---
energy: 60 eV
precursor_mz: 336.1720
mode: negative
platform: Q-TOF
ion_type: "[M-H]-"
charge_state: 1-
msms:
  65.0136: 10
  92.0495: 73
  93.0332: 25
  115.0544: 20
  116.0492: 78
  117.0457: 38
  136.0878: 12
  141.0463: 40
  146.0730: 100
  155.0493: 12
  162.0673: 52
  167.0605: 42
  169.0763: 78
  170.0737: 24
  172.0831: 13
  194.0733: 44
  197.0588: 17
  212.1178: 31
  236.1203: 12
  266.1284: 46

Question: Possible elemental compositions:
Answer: C20H23N3O2 (+0.7 ppm), C13H23N9S (-1.3 ppm), C15H26F3N3S (-2.0 ppm), C17H24FN3O3 (-2.6 ppm), C12H27N5O4S (+2.7 ppm); 29 CHNOPSFCl formulas within 10 ppm
Question: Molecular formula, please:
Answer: C20H23N3O2
Question: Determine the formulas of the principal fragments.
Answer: 266.1284 C16H16N3O-, 194.0733 C12H8N3-, 169.0763 C11H9N2-, 167.0605 C11H7N2-, 162.0673 C8H8N3O-, 146.0730 C8H8N3-, 141.0463 C9H5N2-, 92.0495 C6H6N-
Question: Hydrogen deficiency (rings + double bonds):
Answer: 11
Question: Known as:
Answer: N-[3-(cyclopropylmethyl)-1-phenyl-1H-pyrazol-5-yl]-5-oxaspiro[2.4]heptane-1-carboxamide
Question: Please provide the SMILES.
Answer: O=C(Nc1cc(CC2CC2)nn1-c1ccccc1)C1CC12CCOC2
